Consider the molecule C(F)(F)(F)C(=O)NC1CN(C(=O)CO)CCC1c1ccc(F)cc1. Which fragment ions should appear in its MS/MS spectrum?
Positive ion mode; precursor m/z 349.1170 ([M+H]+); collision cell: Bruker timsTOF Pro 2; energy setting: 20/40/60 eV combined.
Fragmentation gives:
Mass      Height    annotation
-----------------------------
349.1173  100       C15H17F4N2O3+
109.0450  40        C7H6F+
178.1032  39        C11H13FN+
291.1119  31        C13H15F4N2O+
149.0767  18
146.0531  13        C10H7F+
161.0764  13        C11H10F+
135.0608  9         C9H8F+
167.0435  5         C5H6F3N2O+
190.1020  5         C12H13FN+
236.1083  5         C13H15FNO2+
133.0451  4         C9H6F+
289.0962  3         C13H13F4N2O+
331.1058  3         C15H15F4N2O2+
68.0493   2         C4H6N+
134.0515  2         C9H7F+
CCS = 175.2
